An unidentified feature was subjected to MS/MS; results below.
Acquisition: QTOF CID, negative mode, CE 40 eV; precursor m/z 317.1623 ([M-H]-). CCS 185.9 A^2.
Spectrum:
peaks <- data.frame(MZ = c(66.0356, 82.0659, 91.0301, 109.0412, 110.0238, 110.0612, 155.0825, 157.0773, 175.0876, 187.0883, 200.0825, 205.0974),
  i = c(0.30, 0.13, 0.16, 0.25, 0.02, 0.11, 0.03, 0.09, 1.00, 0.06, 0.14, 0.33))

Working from [M-H]-: M = 317.1623 + 1.0073 = 318.1696 Da.
Mass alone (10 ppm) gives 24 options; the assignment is C16H22N4O3, error +1.2 ppm, RDBE 8.
Assign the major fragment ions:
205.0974 C11H13N2O2-, loss of C5H8N2O
175.0876 C10H11N2O-, loss of C6H10N2O2
110.0612 C6H8NO-, loss of C10H13N3O2
109.0412 C5H5N2O-, loss of C11H16N2O2
91.0301 C5H3N2-, loss of C11H18N2O3
82.0659 C5H8N-, loss of C11H13N3O3
66.0356 C4H4N-, loss of C12H17N3O3
All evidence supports C16H22N4O3 with the connectivity CC(C)c1noc(C(NC(=O)c2ccc[nH]2)C2CCOCC2)n1.
